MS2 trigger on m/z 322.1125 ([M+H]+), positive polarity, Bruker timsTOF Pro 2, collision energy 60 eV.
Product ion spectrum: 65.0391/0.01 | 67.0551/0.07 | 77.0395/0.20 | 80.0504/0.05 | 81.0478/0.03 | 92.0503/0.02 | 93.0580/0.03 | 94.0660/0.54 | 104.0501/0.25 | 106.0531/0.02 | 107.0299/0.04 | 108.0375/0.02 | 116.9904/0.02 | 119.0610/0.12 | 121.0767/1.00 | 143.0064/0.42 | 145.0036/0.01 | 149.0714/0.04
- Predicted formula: C16H17ClFN3O
- What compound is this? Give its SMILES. C1Cc2[nH]cnc2C(C(=O)N(C)Cc2c(F)cccc2Cl)C1
- Identified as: N-[(2-chloro-6-fluorophenyl)methyl]-N-methyl-4,5,6,7-tetrahydro-1H-1,3-benzodiazole-4-carboxamide
